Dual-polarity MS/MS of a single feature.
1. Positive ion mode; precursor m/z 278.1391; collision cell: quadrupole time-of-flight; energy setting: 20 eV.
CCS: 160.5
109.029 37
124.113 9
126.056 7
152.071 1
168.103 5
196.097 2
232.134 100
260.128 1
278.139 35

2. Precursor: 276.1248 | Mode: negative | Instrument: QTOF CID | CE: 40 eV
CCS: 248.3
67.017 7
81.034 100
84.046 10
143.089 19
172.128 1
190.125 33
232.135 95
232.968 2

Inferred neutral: 277.1318 from 278.1391 as [M+H]+, 277.1321 from 276.1248 as [M-H]-
MolecularFormula: C15H19NO4. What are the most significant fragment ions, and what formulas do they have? from the [M-H]- precursor, 232.135 C14H18NO2-, 190.125 C12H16NO-, 84.046 C4H6NO-, 81.034 C5H5O-, 67.017 C4H3O-. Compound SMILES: Cc1ccc(C(=O)N2C(C(=O)O)CC3CCCCC32)o1.
